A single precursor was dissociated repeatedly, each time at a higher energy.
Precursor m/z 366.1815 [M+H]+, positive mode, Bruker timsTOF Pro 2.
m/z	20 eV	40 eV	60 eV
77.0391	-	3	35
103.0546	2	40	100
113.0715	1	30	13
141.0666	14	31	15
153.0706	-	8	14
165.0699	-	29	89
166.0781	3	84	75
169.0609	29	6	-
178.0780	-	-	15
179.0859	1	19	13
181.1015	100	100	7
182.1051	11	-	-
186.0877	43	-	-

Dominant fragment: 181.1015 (C14H13+) at low energy, 103.0546 (C8H7+) at high energy.
fragments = 186.0877 C7H12N3O3+, 181.1015 C14H13+, 179.0859 C14H11+, 178.0780 C14H10+, 169.0609 C7H9N2O3+, 141.0666 C6H9N2O2+, 113.0715 C5H9N2O+, 103.0546 C8H7+
formula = C21H23N3O3
smiles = CC1(C)NC(=O)N(CC(=O)NC(Cc2ccccc2)c2ccccc2)C1=O
